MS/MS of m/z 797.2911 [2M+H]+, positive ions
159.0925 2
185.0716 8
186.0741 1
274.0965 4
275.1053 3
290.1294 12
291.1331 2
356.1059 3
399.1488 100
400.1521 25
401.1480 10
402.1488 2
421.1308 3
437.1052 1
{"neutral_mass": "398.1413", "formula": "C20H22N4O3S", "smiles": "Cc1ccc(NC(=O)c2cnn(-c3ccccc3)c2C)cc1S(=O)(=O)N(C)C", "instrument": "Bruker timsTOF Pro 2", "collision_energy": "stepped 20/40/60 eV", "ccs": "284.7"}
